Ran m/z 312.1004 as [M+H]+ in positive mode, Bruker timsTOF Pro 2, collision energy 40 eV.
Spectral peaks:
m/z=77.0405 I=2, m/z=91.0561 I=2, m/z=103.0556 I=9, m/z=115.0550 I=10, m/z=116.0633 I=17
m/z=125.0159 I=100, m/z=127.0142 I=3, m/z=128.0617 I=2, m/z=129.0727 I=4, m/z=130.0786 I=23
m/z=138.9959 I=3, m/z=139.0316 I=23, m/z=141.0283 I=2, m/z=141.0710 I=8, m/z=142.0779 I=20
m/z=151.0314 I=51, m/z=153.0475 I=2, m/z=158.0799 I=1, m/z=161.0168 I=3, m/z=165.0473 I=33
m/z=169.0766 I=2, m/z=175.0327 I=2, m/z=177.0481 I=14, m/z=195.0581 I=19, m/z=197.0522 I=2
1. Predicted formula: C15H18ClNO4
2. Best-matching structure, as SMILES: CN(CC(=O)O)C(=O)C1(c2ccccc2Cl)CCOCC1
